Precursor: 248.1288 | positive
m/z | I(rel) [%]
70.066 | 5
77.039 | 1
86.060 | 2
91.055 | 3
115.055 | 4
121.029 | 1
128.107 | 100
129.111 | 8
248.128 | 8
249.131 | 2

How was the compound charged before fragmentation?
[M+H]+
What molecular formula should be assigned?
C14H17NO3
Substructures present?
amide; methoxy; benzene ring
Connectivity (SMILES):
COC1CN(C(=O)c2ccccc2OC2CC2)C1
MS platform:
Bruker timsTOF Pro 2
CE:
stepped 20/40/60 eV
Collision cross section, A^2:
153.2
